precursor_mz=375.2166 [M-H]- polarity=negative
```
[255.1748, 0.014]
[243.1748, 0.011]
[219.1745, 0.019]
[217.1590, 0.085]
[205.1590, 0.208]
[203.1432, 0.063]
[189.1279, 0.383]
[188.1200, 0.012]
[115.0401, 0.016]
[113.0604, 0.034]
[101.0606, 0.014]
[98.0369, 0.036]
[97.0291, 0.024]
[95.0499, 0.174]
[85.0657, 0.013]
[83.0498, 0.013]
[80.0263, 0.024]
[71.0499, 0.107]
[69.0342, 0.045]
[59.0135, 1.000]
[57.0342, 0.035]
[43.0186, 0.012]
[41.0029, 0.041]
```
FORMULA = C22H32O5
FRAGMENTS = 217.1590 C15H21O-; 205.1590 C14H21O-; 203.1432 C14H19O-; 189.1279 C13H17O-; 95.0499 C6H7O-; 71.0499 C4H7O-; 69.0342 C4H5O-; 59.0135 C2H3O2-
CLASS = Diterpenoids
NP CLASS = Terpenoids > Diterpenoids
SMILES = CC(=O)OCC(=CC(=O)O)CCC1C(C)=CC(=O)C2C(C)(C)CCCC12C
NAME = 16-Acetoxy-6-oxo-7,13-labdadien-15-oic acid
REPORTED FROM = Acritopappus confertus
INSTRUMENT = Orbitrap ID-X
COLLISION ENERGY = 60% (normalized)
